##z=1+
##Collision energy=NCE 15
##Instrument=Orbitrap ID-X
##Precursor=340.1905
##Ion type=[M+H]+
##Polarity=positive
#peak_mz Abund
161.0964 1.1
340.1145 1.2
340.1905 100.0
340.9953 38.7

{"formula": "C21H25NO3", "groups": "amide, benzene ring", "smiles": "CCCc1cc2c(cc1NC(=O)c1ccc(C(C)(C)C)cc1)OCO2"}
